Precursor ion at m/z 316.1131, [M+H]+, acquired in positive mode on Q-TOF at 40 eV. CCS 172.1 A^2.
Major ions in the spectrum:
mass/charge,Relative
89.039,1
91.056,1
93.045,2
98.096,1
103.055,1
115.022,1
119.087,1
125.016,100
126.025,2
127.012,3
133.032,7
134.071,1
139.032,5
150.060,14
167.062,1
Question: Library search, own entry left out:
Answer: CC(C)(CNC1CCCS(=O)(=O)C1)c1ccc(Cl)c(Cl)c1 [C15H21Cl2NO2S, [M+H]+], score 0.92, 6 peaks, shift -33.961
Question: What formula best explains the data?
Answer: C15H22ClNO2S
Question: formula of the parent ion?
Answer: C15H23ClNO2S+
Question: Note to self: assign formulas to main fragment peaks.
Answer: 150.060 C5H12NO2S+, 139.032 C8H8Cl+, 133.032 C5H9O2S+, 125.016 C7H6Cl+
Question: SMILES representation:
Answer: CC(C)(CNC1CCCS(=O)(=O)C1)c1cccc(Cl)c1
